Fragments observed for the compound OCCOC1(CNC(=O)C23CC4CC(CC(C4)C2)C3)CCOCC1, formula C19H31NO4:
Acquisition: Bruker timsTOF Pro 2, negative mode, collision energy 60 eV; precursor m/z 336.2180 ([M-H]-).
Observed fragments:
strong, > 30 %: m/z 244.171 [C16H22NO-], 178.124 [C11H16NO-]
medium, 5–30 %: m/z 256.169 [C17H22NO-]
weak, ≤ 5 %: m/z 292.189 [C17H26NO3-], 274.182 [C17H24NO2-], 246.186 [C16H24NO-]
